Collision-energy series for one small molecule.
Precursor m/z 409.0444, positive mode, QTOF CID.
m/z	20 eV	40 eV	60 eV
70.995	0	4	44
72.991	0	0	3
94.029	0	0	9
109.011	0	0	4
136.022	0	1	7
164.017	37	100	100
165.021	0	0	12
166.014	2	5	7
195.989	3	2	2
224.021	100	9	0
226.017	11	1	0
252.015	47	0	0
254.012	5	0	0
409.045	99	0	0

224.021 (C10H10NOS2+) rules the low-energy spectrum, and 164.017 (C8H6NOS+) rules the high-energy one.
ADDUCT	[M+H]+
FRAGMENTS	252.015 C11H10NO2S2+, 224.021 C10H10NOS2+, 164.017 C8H6NOS+, 70.995 C3H3S+
FORMULA	C18H17ClN2O3S2
SMILES	COc1ccc(NC(=O)C(C)SCc2csc(-c3ccco3)n2)cc1Cl
NAME	N-(3-chloro-4-methoxyphenyl)-2-({[2-(furan-2-yl)-1,3-thiazol-4-yl]methyl}sulfanyl)propanamide
